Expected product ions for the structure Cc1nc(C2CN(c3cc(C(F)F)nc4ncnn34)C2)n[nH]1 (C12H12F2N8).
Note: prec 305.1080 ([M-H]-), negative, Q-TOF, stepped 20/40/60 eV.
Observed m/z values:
m/z, relative abundance, Annotation
117.0218, 6.5, C5HN4-
144.0310, 6.6, C6H2N5-
184.0444, 67.1, C6H4F2N5-
210.0595, 10.0, C8H6F2N5-
278.0958, 4.9, C11H10F2N7-
305.1084, 100.0, C12H11F2N8-
